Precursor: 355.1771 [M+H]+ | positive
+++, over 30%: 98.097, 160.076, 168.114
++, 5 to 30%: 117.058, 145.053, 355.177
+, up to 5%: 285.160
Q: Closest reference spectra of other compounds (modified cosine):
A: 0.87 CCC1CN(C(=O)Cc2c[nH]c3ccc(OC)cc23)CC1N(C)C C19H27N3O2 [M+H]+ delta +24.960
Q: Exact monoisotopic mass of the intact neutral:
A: 354.1692
Q: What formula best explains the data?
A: C19H22N4O3
Q: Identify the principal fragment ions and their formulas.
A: 168.114 C8H14N3O+; 160.076 C10H10NO+; 98.097 C6H12N+
Q: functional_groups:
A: amide; methoxy; benzene ring; indole
Q: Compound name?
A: 2-(5-methoxy-1H-indol-3-yl)-1-[2-(1,2,4-oxadiazol-3-yl)azepan-1-yl]ethan-1-one
Q: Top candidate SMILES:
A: COc1ccc2[nH]cc(CC(=O)N3CCCCCC3c3ncon3)c2c1
Q: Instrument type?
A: Bruker timsTOF Pro 2
Q: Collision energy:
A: 20/40/60 eV combined
Q: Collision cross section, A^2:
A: 183.8
